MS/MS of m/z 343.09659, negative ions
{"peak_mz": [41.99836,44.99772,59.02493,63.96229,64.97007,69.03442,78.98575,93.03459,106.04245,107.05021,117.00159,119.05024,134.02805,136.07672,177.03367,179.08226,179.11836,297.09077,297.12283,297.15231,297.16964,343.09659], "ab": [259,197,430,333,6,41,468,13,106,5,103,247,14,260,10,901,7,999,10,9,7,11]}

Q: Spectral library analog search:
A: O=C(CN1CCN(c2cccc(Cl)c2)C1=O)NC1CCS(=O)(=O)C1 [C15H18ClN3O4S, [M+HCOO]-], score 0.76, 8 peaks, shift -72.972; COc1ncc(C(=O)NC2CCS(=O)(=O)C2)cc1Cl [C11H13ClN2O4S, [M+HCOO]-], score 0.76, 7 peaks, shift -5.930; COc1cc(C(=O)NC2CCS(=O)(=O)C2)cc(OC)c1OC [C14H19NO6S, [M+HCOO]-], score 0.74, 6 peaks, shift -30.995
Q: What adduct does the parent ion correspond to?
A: [M+HCOO]-
Q: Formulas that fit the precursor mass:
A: C13H18N2O4S (-1.1 ppm), C11H12F2N6O2 (-2.0 ppm), C13H15F5O2 (-2.8 ppm), C13H21ClF2OS (+4.8 ppm); 21 CHNOPSFCl formulas within 5 ppm
Q: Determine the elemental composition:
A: C13H18N2O4S
Q: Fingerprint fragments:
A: 41.99836 = cyanate
Q: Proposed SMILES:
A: O=C(NCCc1ccc(O)cc1)NC1CCS(=O)(=O)C1
Q: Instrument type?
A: Orbitrap ID-X, MSn scans merged into one pseudo-MS2
Q: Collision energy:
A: stepped or merged NCE 15/20/40/60
